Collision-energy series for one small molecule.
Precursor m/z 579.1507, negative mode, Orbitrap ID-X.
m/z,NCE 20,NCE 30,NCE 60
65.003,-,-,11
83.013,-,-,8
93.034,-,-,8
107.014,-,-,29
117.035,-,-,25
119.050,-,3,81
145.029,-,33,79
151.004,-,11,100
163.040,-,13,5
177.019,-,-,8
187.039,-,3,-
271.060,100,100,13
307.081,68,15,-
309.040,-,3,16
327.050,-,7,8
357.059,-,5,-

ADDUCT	[M-H]-
FORMULA	C30H28O12
CLASS	Flavonoids / Flavonoid glycosides
NP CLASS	Shikimates and Phenylpropanoids / Flavonoids / Flavanones
SMILES	O=C(C=Cc1ccc(O)cc1)OC1C(O)C(CO)OC(Oc2cc(O)c3c(c2)OC(c2ccc(O)cc2)CC3=O)C1O
NAME	7-[3-O-(4-Hydroxycinnamoyl)-beta-D-glucopyranosyloxy]-4',5-dihydroxyflavanone
REPORTED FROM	Mabea fistulifera, Mabea caudata
